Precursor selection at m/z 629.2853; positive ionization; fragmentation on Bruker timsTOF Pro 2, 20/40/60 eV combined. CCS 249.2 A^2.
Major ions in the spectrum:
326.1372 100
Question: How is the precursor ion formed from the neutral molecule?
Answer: [2M+Na]+
Question: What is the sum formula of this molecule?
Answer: C17H21NO4
